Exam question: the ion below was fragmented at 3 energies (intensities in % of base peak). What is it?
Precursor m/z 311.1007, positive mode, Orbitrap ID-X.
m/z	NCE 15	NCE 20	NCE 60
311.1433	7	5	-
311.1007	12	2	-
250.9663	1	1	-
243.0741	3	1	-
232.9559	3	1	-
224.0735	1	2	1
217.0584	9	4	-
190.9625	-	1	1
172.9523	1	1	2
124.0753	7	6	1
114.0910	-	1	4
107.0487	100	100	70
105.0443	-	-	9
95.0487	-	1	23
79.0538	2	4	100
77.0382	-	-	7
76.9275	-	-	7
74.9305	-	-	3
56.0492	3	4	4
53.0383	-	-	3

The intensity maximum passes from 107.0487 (C7H7O+) at low energy to 79.0538 (C6H7+) at high energy.
Ionization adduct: [M+H-H2O]+. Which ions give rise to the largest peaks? 107.0487 C7H7O+; 95.0487 C6H7O+; 79.0538 C6H7+. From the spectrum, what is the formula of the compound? C15H15F3N2O3. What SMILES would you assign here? O=C(NCCC(O)c1ccco1)Nc1ccc(C(F)(F)F)cc1.
